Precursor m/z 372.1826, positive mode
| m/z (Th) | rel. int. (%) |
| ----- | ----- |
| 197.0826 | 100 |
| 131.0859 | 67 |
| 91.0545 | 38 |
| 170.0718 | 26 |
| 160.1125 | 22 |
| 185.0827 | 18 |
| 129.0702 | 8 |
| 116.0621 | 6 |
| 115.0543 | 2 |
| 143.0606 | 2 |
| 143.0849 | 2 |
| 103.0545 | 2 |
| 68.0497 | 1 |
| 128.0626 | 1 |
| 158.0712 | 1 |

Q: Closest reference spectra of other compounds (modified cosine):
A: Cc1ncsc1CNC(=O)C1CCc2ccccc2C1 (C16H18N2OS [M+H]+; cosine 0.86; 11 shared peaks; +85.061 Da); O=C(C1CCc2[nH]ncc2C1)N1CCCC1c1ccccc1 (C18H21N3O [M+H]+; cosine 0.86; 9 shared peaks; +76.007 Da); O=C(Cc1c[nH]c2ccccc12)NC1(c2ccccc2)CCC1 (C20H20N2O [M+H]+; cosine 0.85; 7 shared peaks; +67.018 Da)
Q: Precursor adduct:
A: [M+H]+
Q: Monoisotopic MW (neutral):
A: 371.1746
Q: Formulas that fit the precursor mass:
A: C22H21N5O (+1.9 ppm), C18H26FNO6 (+2.4 ppm), C16H31F2NO2S2 (-3.0 ppm); 53 CHNOPSFCl formulas within 10 ppm
Q: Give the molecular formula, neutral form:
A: C22H21N5O
Q: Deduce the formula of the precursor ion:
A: C22H22N5O+
Q: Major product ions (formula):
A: 197.0826 C11H9N4+, 131.0859 C10H11+, 91.0545 C7H7+
Q: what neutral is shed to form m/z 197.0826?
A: C11H13NO
Q: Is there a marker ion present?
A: 91.0545 = benzyl/tropylium
Q: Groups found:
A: amide, tertiary amine, nitrile, benzene ring, pyrazole
Q: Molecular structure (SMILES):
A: N#Cc1cnn(-c2ccccc2)c1NC(=O)CN1CCC1Cc1ccccc1
Q: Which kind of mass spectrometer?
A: Bruker timsTOF Pro 2
Q: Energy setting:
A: 40 eV
Q: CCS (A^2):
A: 187.7
